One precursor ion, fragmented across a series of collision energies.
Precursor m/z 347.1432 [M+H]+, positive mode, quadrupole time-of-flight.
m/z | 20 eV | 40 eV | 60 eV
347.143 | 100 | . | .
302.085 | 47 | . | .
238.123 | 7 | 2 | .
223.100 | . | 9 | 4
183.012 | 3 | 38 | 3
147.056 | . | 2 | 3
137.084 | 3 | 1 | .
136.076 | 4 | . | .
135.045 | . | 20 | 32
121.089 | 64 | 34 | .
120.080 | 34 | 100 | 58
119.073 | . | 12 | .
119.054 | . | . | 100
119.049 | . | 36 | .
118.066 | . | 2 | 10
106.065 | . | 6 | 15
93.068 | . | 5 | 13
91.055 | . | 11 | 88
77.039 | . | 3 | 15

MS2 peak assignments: 302.085 C16H16NO3S+; 183.012 C8H7O3S+; 121.089 C8H11N+; 120.080 C8H10N+; 119.073 C8H9N+; 119.049 C8H7O+; 118.066 C8H8N+; 106.065 C7H8N+. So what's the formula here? C18H22N2O3S. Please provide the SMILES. Cc1ccc(CN(C)C)cc1NS(=O)(=O)c1ccc2c(c1)CCO2.
